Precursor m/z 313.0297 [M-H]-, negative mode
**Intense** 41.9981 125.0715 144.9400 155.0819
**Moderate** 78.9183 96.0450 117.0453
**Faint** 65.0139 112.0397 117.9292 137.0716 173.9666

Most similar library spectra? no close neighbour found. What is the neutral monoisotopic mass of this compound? 314.0378. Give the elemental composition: C11H15BrN4O2. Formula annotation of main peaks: 155.0819 C7H11N2O2-, 144.9400 C3H2BrN2-, 41.9981 CNO-. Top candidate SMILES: O=C(NCc1[nH]ncc1Br)C12CNCC1COC2. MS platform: Orbitrap ID-X. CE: NCE 60%.
